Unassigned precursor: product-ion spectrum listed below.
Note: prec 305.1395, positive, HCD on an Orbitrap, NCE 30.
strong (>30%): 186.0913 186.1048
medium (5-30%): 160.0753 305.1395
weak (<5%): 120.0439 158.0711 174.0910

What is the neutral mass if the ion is [M+H]+? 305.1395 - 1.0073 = 304.1322 Da.
Formula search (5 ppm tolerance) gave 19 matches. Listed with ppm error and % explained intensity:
C18H16N4O -0.6 ppm, 100%
C10H18ClFN8 -1.6 ppm, 89%
C15H17FN4O2 -4.4 ppm, 100%
Fragment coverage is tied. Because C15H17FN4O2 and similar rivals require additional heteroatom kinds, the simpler C18H16N4O is chosen (-0.6 ppm; RDBE 13).
Working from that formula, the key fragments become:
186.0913 C12H12NO+, loss of C6H5N3
160.0753 C10H10NO+, loss of C8H7N3
Explained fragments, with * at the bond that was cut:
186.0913 *CCCC(C*)c1nc2ccccc2o1
Candidate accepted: c12ccccc1oc(C1CCCN(c3ccc(C#N)cn3)C1)n2, C18H16N4O.
